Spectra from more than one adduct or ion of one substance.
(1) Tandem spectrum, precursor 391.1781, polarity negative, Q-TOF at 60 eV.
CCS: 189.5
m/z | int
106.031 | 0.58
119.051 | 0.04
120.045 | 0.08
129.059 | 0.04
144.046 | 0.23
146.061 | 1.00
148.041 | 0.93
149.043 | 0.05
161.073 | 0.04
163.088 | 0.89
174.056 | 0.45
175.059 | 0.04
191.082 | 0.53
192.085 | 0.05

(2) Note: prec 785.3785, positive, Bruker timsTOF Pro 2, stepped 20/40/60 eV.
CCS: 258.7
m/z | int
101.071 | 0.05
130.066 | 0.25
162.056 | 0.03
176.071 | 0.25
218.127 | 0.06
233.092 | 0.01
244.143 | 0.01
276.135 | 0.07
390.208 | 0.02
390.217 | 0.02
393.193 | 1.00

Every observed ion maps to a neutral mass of 392.1854 from 391.1781 as [M-H]-, 392.1856 from 785.3785 as [2M+H]+.
1. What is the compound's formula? C22H24N4O3
2. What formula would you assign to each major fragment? from the [M-H]- precursor, 191.082 C10H11N2O2-, 163.088 C9H11N2O-, 148.041 C8H6NO2-, 146.061 C9H8NO-, 106.031 C6H4NO-
3. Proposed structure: CCN(Cc1ccc2[nH]ccc2c1)C(=O)NC(C)c1ccc2c(c1)NC(=O)CO2
